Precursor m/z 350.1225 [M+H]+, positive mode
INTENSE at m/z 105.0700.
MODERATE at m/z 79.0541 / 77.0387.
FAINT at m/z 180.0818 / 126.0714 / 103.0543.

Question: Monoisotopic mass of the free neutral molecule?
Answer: 349.1148
Question: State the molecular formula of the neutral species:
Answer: C18H20FNO3S
Question: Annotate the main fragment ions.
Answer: 105.0700 C8H9+; 103.0543 C8H7+; 79.0541 C6H7+; 77.0387 C6H5+
Question: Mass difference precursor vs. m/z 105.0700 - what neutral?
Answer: C10H12FNO3S
Question: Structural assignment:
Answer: Cc1cccc(CS(=O)(=O)CCC(=O)Nc2cc(C)ccc2F)c1
Question: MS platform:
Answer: Bruker timsTOF Pro 2
Question: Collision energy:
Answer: 40 eV
Question: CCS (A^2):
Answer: 184.2
